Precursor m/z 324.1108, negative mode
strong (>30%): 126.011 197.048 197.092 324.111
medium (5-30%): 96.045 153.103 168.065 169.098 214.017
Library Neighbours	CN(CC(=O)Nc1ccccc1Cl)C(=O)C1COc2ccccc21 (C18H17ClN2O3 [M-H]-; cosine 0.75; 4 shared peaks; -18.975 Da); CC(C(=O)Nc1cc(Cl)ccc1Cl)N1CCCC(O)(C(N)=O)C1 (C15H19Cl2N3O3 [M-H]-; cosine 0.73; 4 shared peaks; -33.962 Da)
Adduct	[M-H]-
Candidate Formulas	C13H24FNO3S2 (-0.3 ppm), C15H20ClN3O3 (-3.8 ppm), C10H16N9O2P (+5.0 ppm); 23 CHNOPSFCl formulas within 5 ppm
Formula	C15H20ClN3O3
Fragments	197.092 C9H13N2O3-, 197.048 C9H10ClN2O-, 126.011 C6H5ClN-
Smiles	CC(C(=O)Nc1ccccc1Cl)N1CCC(O)(C(N)=O)CC1
Instrument	Orbitrap ID-X
Collision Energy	NCE 30%
